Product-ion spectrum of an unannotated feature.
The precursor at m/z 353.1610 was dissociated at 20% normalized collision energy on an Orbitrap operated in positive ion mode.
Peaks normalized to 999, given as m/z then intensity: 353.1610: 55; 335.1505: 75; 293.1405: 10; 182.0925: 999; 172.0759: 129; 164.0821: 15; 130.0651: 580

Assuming [M+H]+, subtracting the adduct gives 353.1610 - 1.0073 = 352.1537 Da for the neutral.
30 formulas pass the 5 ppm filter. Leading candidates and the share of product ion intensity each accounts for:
C19H20N4O3 +0.5 ppm, 100%
C12H20N10OS -1.4 ppm, 100%
C16H21FN4O4 -2.7 ppm, 100%
C14H21ClN8O +2.9 ppm, 100%
Fragment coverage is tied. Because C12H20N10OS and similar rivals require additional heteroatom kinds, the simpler C19H20N4O3 is chosen (+0.5 ppm; RDBE 12).
Main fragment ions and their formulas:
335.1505 C19H19N4O2+, loss of water (H2O)
182.0925 C8H12N3O2+, loss of C11H9NO
172.0759 C11H10NO+, loss of C8H11N3O2
130.0651 C9H8N+, loss of C10H13N3O3; indolylmethyl (quinolinium)
Annotation: CC1Cn2nc(C(=O)O)cc2CN1C(=O)CCc1c[nH]c2ccccc12, C19H20N4O3
